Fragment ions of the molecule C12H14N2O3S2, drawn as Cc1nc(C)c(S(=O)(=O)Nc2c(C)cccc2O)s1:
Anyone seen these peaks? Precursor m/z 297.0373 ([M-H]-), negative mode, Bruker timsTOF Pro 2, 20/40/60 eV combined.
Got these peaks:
s above 30% of base peak:
70.995; 112.022 [C5H6NS-]; 175.984 [C5H6NO2S2-]
w below 5%:
297.036 [C12H13N2O3S2-]
CCS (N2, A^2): 169.7
